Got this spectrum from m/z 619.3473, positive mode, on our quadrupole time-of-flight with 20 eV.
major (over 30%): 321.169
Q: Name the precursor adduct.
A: [2M+Na]+
Q: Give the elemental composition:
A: C17H22N4O
Q: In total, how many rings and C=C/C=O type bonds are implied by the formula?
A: 9
